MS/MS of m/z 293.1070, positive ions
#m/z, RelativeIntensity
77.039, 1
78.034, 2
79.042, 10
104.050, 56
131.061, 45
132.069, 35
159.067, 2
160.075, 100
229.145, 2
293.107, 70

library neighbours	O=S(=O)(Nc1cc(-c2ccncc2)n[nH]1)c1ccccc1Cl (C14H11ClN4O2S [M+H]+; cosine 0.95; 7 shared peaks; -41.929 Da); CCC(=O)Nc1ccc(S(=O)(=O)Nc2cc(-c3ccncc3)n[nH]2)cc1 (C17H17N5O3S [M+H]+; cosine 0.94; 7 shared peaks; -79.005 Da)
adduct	[M+H]+
candidate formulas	C8H19F2N2O5P (-0.8 ppm), C13H16N4O2S (+1.1 ppm), C10H17FN4O3S (-2.8 ppm), C18H13FN2O (-5.0 ppm); 40 CHNOPSFCl formulas within 10 ppm
formula	C13H16N4O2S
fragments	79.042 C5H5N+
smiles	O=S(=O)(CCC1CC1)Nc1cc(-c2ccncc2)n[nH]1
instrument	Bruker timsTOF Pro 2
collision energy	stepped 20/40/60 eV
ccs	175.2
